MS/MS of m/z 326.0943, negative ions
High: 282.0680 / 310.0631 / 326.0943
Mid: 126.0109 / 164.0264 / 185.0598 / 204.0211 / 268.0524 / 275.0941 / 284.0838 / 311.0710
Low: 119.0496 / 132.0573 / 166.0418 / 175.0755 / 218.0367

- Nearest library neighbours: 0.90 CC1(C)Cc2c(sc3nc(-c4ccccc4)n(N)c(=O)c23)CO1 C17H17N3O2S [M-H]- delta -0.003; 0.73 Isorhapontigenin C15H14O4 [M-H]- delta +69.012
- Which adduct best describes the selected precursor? [M-H]-
- Formula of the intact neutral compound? C19H18ClNO2
- Can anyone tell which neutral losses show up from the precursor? CH3 (a methyl radical) to 311.0710
- What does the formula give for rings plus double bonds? 11
- Groups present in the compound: ketone; methoxy; aniline nitrogen; benzene ring; aryl chloride
- Suggested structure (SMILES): COc1ccc(C2CC(=O)C=C(Nc3ccc(Cl)cc3)C2)cc1
- Give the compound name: 3-(4-chloroanilino)-5-(4-methoxyphenyl)-2-cyclohexen-1-one
- Which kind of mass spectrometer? Orbitrap ID-X
- Energy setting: NCE 45
